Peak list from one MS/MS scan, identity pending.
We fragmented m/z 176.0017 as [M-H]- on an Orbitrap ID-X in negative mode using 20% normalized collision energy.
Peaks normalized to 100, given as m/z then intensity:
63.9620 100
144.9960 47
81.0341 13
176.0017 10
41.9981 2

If [M-H]- is correct, the neutral compound is 176.0017 + 1.0073 = 177.0090 Da.
Tolerance 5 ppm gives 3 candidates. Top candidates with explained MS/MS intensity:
C8H4ClN3 -2.3 ppm, 0%
C5H7NO4S -3.4 ppm, 100%
C6H8FNS2 +4.3 ppm, 0%
The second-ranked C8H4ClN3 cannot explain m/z 63.9620, whereas C5H7NO4S assigns it as O2S-.
Top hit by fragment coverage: C5H7NO4S [-3.4 ppm, RDBE 3]
Main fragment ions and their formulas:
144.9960 C5H5O3S-, loss of HNO
81.0341 C5H5O-, loss of HNO3S
63.9620 O2S-, loss of C5H6NO2
Interpreted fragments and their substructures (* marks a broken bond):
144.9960 *S(=O)(=O)c1ccc(C)o1
81.0341 *c1ccc(C)o1
These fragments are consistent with Cimlanod, C5H7NO4S (Cc1ccc(S(=O)(=O)NO)o1).
